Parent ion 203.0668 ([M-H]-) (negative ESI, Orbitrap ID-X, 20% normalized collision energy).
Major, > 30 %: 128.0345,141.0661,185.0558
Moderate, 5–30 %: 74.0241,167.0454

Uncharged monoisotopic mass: 204.0746
Label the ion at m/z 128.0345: C5H6NO3-
Diagnostic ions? 74.0241 = glycinate
What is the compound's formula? C7H12N2O5
Which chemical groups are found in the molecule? carboxylic acid; amide; primary amine
SMILES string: C(=O)(O)C(N)CCC(=O)NCC(=O)O
Putative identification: gamma-Glu-Gly
Has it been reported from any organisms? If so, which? Dietes robinsoniana, Dietes iridioides, Dietes bicolor, Agaricus bisporus
